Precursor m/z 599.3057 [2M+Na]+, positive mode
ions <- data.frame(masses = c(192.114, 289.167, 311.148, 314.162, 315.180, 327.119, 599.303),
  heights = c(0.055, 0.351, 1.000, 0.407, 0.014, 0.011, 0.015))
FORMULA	C15H20N4O2
SMILES	C=CC(C)NC(=O)NC1CCCN(c2cccnc2)C1=O
NAME	3-(but-3-en-2-yl)-1-[2-oxo-1-(pyridin-3-yl)piperidin-3-yl]urea
INSTRUMENT	Bruker timsTOF Pro 2
COLLISION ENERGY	20 eV
CCS	233.8
